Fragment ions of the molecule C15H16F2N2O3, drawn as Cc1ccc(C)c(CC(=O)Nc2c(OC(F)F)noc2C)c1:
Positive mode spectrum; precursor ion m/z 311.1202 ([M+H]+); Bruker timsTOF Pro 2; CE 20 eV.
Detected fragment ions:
119.086:100|125.035:17|145.041:5|156.081:2|243.113:4|271.108:2|291.114:51|311.120:10
Ion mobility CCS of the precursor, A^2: 166.5
